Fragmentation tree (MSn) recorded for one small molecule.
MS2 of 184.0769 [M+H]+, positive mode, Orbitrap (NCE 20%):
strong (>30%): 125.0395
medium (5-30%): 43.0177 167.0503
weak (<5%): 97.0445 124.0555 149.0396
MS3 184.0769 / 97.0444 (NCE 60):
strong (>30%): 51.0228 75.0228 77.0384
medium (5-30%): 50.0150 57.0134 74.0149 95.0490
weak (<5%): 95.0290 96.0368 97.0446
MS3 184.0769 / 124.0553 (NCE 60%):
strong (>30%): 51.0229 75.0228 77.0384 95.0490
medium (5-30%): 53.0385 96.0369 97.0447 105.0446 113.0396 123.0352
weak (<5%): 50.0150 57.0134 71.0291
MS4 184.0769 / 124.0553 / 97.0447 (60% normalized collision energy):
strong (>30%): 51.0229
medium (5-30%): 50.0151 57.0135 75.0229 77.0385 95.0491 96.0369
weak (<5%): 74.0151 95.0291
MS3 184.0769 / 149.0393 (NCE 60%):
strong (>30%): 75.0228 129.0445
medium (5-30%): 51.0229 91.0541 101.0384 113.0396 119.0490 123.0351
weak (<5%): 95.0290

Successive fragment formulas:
C9H11FNO2+, minus C3H5NO2 gives C6H6F+
C9H11FNO2+, minus C2H4O2 gives C7H7FN+, minus CHN gives C6H6F+
C9H11FNO2+, minus H5NO gives C9H6FO+
formula: C9H10FNO2
smiles: NC(CC(=O)O)c1cccc(F)c1
